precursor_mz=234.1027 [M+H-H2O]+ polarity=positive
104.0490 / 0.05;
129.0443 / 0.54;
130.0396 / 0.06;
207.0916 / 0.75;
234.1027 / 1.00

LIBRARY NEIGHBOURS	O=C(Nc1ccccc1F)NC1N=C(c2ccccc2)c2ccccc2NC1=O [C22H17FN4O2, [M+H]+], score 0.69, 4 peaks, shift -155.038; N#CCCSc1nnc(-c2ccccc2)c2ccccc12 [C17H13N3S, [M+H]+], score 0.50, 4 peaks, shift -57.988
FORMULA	C15H13N3O
PRECURSOR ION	C15H12N3+
SMILES	NC1N=C(c2ccccc2)c2ccccc2NC1=O
INSTRUMENT	Orbitrap ID-X
COLLISION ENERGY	merged NCE 20/45/60
